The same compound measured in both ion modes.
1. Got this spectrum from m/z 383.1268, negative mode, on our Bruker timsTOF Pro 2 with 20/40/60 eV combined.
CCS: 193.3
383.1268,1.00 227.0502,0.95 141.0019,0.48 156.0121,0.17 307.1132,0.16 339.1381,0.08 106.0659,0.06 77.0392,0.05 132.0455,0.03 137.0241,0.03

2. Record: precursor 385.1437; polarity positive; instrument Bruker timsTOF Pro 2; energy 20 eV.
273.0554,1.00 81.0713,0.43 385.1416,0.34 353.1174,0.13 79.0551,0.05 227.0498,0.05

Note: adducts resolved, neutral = 384.1341 from 383.1268 as [M-H]-, 384.1364 from 385.1437 as [M+H]+.
- Formula: C17H24N2O6S
- Base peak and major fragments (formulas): from the [M+H]+ precursor, 353.1174 C16H21N2O5S+; 273.0554 C10H13N2O5S+; 81.0713 C6H9+; 79.0551 C6H7+
- Assigned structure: COC1CCC(N(C)C(=O)CNS(=O)(=O)c2ccc(C(=O)O)cc2)CC1
